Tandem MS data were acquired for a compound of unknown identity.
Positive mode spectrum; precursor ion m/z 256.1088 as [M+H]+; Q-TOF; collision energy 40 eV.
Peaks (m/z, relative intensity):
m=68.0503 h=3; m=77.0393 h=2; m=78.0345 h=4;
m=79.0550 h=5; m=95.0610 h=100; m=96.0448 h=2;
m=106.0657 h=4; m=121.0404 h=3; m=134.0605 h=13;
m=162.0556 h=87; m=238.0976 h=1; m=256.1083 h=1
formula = C14H13N3O2
smiles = O=C(Nc1cccnc1)c1cc2c([nH]c1=O)CCC2
